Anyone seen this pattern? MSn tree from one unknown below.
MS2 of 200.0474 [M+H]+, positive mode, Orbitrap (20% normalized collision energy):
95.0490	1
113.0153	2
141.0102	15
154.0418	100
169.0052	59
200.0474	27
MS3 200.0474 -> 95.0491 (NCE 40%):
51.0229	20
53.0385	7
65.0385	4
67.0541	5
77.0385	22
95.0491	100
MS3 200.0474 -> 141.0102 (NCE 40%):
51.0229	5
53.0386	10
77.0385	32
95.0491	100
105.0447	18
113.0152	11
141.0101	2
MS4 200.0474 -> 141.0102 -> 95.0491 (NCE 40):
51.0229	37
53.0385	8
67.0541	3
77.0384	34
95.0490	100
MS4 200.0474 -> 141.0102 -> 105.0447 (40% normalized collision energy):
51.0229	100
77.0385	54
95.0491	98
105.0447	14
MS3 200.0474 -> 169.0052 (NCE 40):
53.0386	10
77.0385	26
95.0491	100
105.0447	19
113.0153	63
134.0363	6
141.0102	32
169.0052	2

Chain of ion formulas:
C9H11ClNO2+ -(C2H5NO)-> C7H6ClO+
C9H11ClNO2+ -(CH5N)-> C8H6ClO2+
- Predicted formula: C9H10ClNO2
- Identify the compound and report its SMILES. CNC(C(=O)O)c1ccccc1Cl
